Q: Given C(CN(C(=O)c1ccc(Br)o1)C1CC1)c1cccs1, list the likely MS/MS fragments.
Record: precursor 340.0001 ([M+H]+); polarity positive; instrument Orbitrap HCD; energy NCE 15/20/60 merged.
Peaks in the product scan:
s (above 30% of base peak): 111.0261 151.0574 172.9233 | m (5-30%): 67.0540 95.0489 97.0104 116.9332 189.9497 229.9811 241.9810 282.9423 339.9996
